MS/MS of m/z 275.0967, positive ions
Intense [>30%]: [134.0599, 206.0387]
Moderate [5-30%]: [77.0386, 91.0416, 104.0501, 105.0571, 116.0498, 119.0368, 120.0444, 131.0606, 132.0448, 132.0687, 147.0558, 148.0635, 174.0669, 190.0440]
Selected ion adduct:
[M+H]+
Formulas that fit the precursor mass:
C13H14N4OS (+2.2 ppm), C9H19FO6S (+2.9 ppm), C11H21Cl2FO2 (-3.1 ppm), C10H12F2N4O3 (+6.1 ppm), C12H18O5S (+7.0 ppm); 31 CHNOPSFCl formulas within 10 ppm
What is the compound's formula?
C13H14N4OS
Which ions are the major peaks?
206.0387 C9H8N3OS+; 190.0440 C9H8N3S+; 174.0669 C9H8N3O+; 77.0386 C6H5+
What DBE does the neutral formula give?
9
Q: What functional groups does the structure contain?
methoxy; nitrile; thioether; benzene ring
Write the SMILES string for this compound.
COc1ccccc1-c1nnc(SCCC#N)n1C
What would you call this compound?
3-{[5-(2-methoxyphenyl)-4-methyl-4H-1,2,4-triazol-3-yl]sulfanyl}propanenitrile
Instrument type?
Bruker timsTOF Pro 2
Energy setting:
60 eV
Collision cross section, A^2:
158.6
